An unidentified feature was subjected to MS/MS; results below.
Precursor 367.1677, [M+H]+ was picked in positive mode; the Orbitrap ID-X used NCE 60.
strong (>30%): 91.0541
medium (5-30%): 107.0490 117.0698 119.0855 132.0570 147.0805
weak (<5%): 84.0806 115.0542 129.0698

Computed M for [M+H]+: 367.1677 - 1.0073 = 366.1604
Got 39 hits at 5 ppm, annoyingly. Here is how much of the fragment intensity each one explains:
C19H19FN6O 0.0 ppm, 100%
C18H26N2O4S -2.5 ppm, 100%
C16H20F2N6O2 -3.2 ppm, 100%
The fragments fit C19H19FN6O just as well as C18H26N2O4S, but the true formula is C18H26N2O4S (-2.5 ppm, RDBE 7).
Interpreting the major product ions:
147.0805 C10H11O+, loss of C8H16N2O3S
132.0570 C9H8O+, loss of C9H19N2O3S
119.0855 C9H11+, loss of C9H16N2O4S
117.0698 C9H9+, loss of C9H18N2O4S
115.0542 C9H7+, loss of C9H20N2O4S
107.0490 C7H7O+, loss of C11H20N2O3S
91.0541 C7H7+, loss of C11H20N2O4S
The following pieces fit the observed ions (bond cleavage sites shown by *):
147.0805 *C1(c2ccccc2OC)CC1
132.0570 *Oc1ccccc1C1(*)CC1
119.0855 *c1ccccc1C1(*)CC1
117.0698 *c1ccccc1C1(*)CC1
With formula C18H26N2O4S, the structure that explains the spectrum is CCS(=O)(=O)N1CCC(NC(=O)C2(c3ccccc3OC)CC2)CC1.
Caveat: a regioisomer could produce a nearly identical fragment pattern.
